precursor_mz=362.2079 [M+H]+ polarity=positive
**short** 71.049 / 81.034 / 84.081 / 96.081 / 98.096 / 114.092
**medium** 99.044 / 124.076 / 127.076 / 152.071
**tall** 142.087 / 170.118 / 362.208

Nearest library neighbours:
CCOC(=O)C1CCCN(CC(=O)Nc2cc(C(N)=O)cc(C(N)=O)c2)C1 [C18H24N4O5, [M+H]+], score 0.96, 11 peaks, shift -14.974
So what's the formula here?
C19H27N3O4
Product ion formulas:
170.118 C9H16NO2+, 142.087 C7H12NO2+, 99.044 C5H7O2+
Structure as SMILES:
C1C(C(=O)OCC)CCCN1CC(=O)Nc1ccc(C(=O)N(C)C)cc1
MS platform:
Bruker timsTOF Pro 2
Collision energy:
stepped 20/40/60 eV
Collision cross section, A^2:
200.5
